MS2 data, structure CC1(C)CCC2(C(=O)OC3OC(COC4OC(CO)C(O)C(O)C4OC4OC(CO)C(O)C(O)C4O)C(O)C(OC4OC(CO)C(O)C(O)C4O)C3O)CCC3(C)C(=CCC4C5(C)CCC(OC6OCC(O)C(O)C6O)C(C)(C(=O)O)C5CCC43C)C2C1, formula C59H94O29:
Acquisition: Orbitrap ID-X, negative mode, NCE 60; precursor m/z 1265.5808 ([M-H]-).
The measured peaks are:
- MEDIUM (5-30%): 423.326 59.014 73.029
- TALL (>30%): 71.013 101.024 113.024 89.024 85.029
